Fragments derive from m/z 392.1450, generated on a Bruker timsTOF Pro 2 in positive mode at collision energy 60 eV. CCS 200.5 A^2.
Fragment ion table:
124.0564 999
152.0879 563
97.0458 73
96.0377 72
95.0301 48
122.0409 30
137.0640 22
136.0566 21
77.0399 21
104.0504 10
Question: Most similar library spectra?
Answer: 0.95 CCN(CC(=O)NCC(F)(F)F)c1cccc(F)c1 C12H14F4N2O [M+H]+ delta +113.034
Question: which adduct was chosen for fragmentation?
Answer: [M+H]+
Question: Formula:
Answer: C19H22FN3O3S
Question: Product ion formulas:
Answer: 152.0879 C9H11FN+, 124.0564 C7H7FN+, 97.0458 C6H6F+, 96.0377 C6H5F+, 95.0301 C6H4F+
Question: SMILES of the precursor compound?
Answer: CCN(CC(=O)N1c2ccc(S(N)(=O)=O)cc2CC1C)c1ccc(F)cc1
Question: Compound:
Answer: 1-{2-[ethyl(4-fluorophenyl)amino]acetyl}-2-methyl-2,3-dihydro-1H-indole-5-sulfonamide
